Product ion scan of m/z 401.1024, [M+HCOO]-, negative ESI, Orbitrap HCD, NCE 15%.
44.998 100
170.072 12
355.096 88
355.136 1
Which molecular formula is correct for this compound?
C18H17ClN4O2
Identify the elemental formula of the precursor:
C19H18ClN4O4-
Note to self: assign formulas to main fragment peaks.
355.096 C18H16ClN4O2-, 170.072 C10H8N3-
From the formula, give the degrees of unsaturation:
12
Proposed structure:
COc1cc(Cl)cc(C(=O)NCCc2cnn(-c3ccccc3)n2)c1
